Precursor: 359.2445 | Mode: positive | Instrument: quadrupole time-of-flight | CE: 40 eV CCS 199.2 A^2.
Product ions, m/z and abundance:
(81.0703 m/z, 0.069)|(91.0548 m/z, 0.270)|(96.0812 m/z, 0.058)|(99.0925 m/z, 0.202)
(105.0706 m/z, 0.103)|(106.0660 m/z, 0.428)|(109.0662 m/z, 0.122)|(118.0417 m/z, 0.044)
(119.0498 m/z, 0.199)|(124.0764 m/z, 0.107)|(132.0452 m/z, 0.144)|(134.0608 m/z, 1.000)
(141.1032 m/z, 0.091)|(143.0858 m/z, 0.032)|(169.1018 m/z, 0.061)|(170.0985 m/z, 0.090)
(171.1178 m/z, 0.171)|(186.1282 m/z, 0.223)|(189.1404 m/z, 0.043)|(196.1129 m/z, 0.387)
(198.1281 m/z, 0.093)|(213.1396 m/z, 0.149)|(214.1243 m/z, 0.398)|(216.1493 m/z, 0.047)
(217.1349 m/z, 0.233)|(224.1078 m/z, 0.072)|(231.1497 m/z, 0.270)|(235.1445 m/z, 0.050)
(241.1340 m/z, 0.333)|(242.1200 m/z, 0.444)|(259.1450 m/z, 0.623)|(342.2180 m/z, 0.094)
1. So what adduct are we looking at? [M+H]+
2. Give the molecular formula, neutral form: C20H30N4O2
3. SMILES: CN1CCN(Cc2ccc(C(=O)NC3CCCCC3C(N)=O)cc2)CC1
